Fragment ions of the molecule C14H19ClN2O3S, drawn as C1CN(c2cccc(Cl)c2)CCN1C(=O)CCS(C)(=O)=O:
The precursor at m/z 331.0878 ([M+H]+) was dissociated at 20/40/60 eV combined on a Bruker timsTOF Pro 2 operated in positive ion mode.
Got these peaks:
mass/charge|Int.
118.0660|4
119.0738|6
154.0428|19
197.0849|40
208.0535|10
251.0956|12
331.0884|100
